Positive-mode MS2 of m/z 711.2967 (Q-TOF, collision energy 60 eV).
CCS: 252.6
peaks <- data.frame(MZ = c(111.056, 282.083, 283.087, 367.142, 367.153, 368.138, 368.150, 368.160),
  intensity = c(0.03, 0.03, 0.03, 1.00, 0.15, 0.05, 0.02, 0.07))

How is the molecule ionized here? [2M+Na]+. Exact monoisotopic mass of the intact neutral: 344.1536. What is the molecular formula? C19H21FN2O3. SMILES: Cc1cc(O)cc(=O)n1CC(=O)NCC1(Cc2ccc(F)cc2)CC1.
